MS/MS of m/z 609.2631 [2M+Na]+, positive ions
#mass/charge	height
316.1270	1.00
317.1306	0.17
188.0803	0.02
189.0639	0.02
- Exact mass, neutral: 293.1376
- Identify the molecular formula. C14H19N3O4
- Any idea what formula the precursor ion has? C28H38N6NaO8+
- SMILES: Cn1nc(C(=O)NC2(CC(=O)O)CCOC2)cc1C1CC1
- MS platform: Bruker timsTOF Pro 2
- Collision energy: 40 eV
- Collision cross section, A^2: 246.5
